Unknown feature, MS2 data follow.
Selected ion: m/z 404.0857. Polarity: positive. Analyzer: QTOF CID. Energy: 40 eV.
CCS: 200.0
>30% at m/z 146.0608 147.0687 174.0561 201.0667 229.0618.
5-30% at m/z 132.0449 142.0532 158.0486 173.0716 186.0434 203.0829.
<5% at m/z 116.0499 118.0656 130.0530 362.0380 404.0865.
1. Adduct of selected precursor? [M+H]+
2. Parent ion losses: C3H6 (propene) to 362.0380
3. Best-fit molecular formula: C17H17N5O3S2
4. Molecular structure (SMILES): CCCSc1nnc(NC(=O)c2nn(-c3ccc(OC)cc3)ccc2=O)s1
